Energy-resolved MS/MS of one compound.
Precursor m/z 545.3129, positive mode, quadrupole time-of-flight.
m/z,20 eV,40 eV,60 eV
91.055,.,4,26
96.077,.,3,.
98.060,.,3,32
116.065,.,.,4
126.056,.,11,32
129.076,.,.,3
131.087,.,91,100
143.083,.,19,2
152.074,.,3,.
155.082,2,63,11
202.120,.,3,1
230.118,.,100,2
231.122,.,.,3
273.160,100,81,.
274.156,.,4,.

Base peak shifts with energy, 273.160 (C16H21N2O2+) first, then 131.087 (C10H11+) at the top of the ramp.
Anyone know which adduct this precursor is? [2M+H]+. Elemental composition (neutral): C16H20N2O2. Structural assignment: CN1CC(C(=O)NCC2CC2c2ccccc2)CC1=O.
